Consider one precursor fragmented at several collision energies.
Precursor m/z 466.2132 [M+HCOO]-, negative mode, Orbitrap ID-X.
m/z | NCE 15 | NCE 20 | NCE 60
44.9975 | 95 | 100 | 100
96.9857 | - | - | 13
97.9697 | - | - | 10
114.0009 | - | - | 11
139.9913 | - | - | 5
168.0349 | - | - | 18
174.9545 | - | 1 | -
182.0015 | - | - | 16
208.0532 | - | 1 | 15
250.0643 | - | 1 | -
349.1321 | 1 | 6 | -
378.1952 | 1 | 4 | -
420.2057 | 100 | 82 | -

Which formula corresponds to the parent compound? C20H31N5O3S. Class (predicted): Organonitrogen compounds / N-arylamides. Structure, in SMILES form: CCCCNC(=O)C1CCN(c2nc(NC(C)=O)c(C(=O)N3CCCC3)s2)CC1. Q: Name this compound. N-BUTYL-1-[4-ACETAMIDO-5-(PYRROLIDINE-1-CARBONYL)-1,3-THIAZOL-2-YL]PIPERIDINE-4-CARBOXAMIDE.
